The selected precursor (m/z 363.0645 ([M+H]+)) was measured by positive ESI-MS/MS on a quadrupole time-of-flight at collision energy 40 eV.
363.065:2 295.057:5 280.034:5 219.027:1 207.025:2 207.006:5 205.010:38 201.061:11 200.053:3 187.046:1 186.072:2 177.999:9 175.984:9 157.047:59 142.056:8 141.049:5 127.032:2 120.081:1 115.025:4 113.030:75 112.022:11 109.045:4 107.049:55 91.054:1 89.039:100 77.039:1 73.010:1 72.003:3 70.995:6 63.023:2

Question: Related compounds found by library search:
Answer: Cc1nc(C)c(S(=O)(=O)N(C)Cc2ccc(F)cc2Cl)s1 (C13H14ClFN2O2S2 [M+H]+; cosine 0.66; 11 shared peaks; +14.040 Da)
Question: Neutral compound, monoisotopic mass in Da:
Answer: 362.0570
Question: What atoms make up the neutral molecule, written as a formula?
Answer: C14H16F2N2O3S2
Question: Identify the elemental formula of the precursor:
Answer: C14H17F2N2O3S2+
Question: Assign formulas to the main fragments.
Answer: 295.057 C13H15N2O2S2+, 280.034 C12H12N2O2S2+, 177.999 C5H8NO2S2+, 175.984 C5H6NO2S2+, 113.030 C5H7NS+, 112.022 C5H6NS+, 107.049 C7H7O+, 89.039 C7H5+
Question: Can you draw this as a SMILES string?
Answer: Cc1nc(C)c(S(=O)(=O)N(C)Cc2ccc(OC(F)F)cc2)s1
Question: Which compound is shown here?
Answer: N-{[4-(difluoromethoxy)phenyl]methyl}-N,2,4-trimethyl-1,3-thiazole-5-sulfonamide
